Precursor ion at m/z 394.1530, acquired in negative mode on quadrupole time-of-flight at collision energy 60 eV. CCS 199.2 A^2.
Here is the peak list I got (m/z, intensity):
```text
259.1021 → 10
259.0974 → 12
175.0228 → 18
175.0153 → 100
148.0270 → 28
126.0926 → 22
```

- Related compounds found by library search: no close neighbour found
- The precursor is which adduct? [M+Cl]-
- Which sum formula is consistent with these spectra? C19H25N3O4
- Please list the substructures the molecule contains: amide, benzene ring, piperidine
- Proposed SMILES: CCC(C)C(=O)N1CCCC(C(=O)Nc2ccc3c(c2)oc(=O)n3C)C1
